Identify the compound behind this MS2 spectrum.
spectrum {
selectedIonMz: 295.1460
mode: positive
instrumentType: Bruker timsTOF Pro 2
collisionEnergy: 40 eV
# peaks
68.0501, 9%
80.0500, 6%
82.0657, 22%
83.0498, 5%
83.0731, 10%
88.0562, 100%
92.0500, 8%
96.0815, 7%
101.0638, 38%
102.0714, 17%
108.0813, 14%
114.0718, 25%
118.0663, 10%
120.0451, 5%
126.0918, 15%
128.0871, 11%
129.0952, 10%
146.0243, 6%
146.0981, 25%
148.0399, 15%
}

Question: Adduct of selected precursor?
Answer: [M+H]+
Question: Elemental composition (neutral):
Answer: C15H19FN2O3
Question: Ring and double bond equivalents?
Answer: 7
Question: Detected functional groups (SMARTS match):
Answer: alcohol; methoxy; tertiary amine; nitrile; benzene ring; pyrrolidine
Question: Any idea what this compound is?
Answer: 4-{2-[(2S,4S)-4-fluoro-2-(hydroxymethyl)pyrrolidin-1-yl]ethoxy}-3-methoxybenzonitrile
Question: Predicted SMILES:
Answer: COc1cc(C#N)ccc1OCCN1CC(F)CC1CO
